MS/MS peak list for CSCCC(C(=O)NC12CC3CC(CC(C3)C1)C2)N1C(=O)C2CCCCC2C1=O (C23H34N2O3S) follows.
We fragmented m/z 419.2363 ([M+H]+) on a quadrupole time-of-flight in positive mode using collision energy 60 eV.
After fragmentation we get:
77.039 (5), 79.055 (13), 81.070 (4), 91.055 (3), 93.070 (19), 107.086 (15), 135.117 (100), 192.102 (3)
Collision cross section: 203.7
